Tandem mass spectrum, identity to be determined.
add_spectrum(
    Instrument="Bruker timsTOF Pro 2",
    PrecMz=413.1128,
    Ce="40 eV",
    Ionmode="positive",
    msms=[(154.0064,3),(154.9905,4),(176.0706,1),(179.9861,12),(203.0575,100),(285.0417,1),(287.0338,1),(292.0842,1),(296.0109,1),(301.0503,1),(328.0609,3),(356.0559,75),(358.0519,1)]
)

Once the [M+H]+ adduct is accounted for, M = 413.1128 - 1.0073 = 412.1055 Da.
Mass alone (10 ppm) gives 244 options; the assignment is C19H17ClN6O3, error +1.1 ppm, RDBE 14.
My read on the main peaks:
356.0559 C16H11ClN5O3+, loss of C3H7N
179.9861 C8H3ClNO2+, loss of C11H15N5O
154.0064 C7H5ClNO+, loss of C12H13N5O2
Spectrum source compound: Cc1c(C(=O)Nc2ccc(Cl)c(C(=O)NC3CC3)c2)cnn1-c1ccc(=O)[nH]n1, C19H17ClN6O3.
